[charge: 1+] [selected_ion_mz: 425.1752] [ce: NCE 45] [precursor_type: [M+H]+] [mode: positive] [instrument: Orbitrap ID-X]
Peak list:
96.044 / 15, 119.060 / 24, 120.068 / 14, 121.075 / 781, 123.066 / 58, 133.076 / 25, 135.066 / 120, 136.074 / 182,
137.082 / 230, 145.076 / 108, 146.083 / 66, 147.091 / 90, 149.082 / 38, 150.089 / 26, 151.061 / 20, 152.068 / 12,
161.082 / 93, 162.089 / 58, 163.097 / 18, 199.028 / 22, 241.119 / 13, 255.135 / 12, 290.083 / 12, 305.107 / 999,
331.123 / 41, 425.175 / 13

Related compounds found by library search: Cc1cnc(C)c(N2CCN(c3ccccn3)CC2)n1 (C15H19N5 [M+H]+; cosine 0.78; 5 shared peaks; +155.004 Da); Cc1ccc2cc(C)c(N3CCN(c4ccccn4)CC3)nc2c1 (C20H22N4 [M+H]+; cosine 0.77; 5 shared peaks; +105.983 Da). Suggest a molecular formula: C21H24N6O2S. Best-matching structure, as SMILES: CCc1ccc(S(=O)(=O)c2cnc(N3CCN(c4ccccn4)CC3)nc2N)cc1. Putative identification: 5-(4-ETHYLBENZENESULFONYL)-2-[4-(PYRIDIN-2-YL)PIPERAZIN-1-YL]PYRIMIDIN-4-AMINE.
